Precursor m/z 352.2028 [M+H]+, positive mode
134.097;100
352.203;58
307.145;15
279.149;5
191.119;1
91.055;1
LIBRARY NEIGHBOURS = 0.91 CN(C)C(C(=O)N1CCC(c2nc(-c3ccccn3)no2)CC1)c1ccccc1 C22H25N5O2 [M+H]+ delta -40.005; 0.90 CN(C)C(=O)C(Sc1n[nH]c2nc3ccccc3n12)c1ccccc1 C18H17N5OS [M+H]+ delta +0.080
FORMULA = C21H25N3O2
SMILES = CN(C)C(C(=O)NC1CCN(Cc2ccccc2)C1=O)c1ccccc1
NAME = N-(1-benzyl-2-oxopyrrolidin-3-yl)-2-(dimethylamino)-2-phenylacetamide
INSTRUMENT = Bruker timsTOF Pro 2
COLLISION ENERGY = 20 eV
CCS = 188.4
